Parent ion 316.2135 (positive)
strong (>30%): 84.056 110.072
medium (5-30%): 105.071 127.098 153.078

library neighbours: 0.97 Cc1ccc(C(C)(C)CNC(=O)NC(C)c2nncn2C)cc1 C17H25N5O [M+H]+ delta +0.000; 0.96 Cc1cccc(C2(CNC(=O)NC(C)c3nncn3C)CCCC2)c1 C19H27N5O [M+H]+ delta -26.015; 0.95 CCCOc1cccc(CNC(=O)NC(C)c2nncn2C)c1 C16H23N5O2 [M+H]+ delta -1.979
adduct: [M+H]+
neutral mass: 315.2059
formula: C17H25N5O
precursor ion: C17H26N5O+
fragments: 153.078 C6H9N4O+, 127.098 C5H11N4+, 110.072 C5H8N3+, 84.056 C3H6N3+
smiles: Cc1ccccc1C(C)(C)CNC(=O)NC(C)c1nncn1C
name: 1-[2-methyl-2-(2-methylphenyl)propyl]-3-[1-(4-methyl-4H-1,2,4-triazol-3-yl)ethyl]urea
instrument: Bruker timsTOF Pro 2
collision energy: 40 eV
ccs: 170.4
